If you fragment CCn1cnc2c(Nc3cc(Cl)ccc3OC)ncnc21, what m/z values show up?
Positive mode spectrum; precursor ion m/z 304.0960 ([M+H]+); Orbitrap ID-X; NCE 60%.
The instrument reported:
(234.0301 8%)
(244.0381 29%) (C11H7ClN5+)
(272.0696 100%) (C13H11ClN5+)
